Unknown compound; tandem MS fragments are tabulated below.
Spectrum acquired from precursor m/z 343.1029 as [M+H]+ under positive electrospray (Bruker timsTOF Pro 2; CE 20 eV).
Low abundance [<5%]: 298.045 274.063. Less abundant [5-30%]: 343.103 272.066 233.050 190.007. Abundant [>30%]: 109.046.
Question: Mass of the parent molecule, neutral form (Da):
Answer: 342.0951
Question: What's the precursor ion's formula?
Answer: C17H16FN4OS+
Question: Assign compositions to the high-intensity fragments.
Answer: 233.050 C10H9N4OS+, 190.007 C8H4N3OS+, 109.046 C7H6F+
Question: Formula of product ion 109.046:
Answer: C7H6F+
Question: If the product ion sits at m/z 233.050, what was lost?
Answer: C7H7F
Question: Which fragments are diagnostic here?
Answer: 109.046 = fluorobenzyl
Question: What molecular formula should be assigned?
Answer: C17H15FN4OS
Question: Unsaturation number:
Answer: 12
Question: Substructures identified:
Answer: amide; benzene ring; thiazole; aryl fluoride
Question: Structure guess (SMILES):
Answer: CCN(Cc1cccc(F)c1)C(=O)c1csc(-c2cnccn2)n1
